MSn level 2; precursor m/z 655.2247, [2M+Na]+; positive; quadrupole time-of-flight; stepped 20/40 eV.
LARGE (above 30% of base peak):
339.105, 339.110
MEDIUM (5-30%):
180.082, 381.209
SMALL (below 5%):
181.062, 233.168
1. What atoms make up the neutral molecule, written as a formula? C15H16N4O4
2. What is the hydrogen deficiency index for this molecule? 10
3. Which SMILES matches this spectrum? C1CC(OC)(c2noc(-c3cccc4[nH]c(=O)[nH]c34)n2)CCO1
